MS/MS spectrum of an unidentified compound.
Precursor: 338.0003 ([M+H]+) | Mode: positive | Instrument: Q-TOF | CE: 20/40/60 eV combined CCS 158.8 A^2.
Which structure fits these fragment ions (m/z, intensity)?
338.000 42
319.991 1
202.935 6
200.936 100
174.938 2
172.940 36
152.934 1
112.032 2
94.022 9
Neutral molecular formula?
C12H11BrF3NO2
Name:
1-(2-bromo-5-fluorobenzoyl)-3-(difluoromethyl)pyrrolidin-3-ol
Structural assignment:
C1CC(O)(C(F)F)CN1C(=O)c1cc(F)ccc1Br
